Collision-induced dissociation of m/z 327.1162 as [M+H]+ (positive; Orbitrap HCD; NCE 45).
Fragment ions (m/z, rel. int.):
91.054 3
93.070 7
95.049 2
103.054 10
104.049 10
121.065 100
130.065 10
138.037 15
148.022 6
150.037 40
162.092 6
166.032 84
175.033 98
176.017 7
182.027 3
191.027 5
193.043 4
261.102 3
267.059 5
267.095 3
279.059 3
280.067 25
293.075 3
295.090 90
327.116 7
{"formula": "C18H18N2O2S", "smiles": "COCCc1ccc(Oc2ncnc3sc4c(c23)CCC4)cc1"}
